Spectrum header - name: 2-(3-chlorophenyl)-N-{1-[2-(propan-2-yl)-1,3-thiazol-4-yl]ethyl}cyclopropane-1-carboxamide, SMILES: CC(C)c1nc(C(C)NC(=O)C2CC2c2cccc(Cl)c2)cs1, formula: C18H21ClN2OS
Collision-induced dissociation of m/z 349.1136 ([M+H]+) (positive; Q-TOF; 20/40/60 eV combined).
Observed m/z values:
TALL (over 30%): 154.069 [C8H12NS+]
MEDIUM (5 to 30%): 349.114 [C18H22ClN2OS+] 144.058 139.046 [C7H9NS+] 138.038 [C7H8NS+] 85.011
SHORT (up to 5%): 112.022 [C5H6NS+]
